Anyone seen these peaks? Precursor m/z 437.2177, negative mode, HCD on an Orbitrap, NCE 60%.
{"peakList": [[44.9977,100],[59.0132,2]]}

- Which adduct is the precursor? [M+HCOO]-
- exact_mass_neutral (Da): 392.2199
- Molecular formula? C22H32O6
- Major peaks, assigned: 44.9977 CHO2-
- Into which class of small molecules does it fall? Lipids and lipid-like molecules / Prenol lipids
- Which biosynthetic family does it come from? Terpenoids / Diterpenoids / Colensane and Clerodane diterpenoids
- What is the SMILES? C1(=O)C=C(CCC2(C)C(C)CCC3(COC(C)=O)C(CO)=CC(O)CC32)CO1
- Any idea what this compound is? Blinin
- From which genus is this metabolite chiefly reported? Eschenbachia
